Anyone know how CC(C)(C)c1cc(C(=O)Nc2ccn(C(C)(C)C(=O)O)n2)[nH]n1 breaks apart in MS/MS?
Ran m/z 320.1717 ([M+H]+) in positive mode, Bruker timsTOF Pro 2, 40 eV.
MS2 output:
84.056 2 C3H6N3+
124.087 10 C6H10N3+
136.064 3
151.087 100 C8H11N2O+
170.093 4 C7H12N3O2+
216.125 12 C11H14N5+
256.157 3 C14H18N5+
302.161 9 C15H20N5O2+
Collision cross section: 182.5
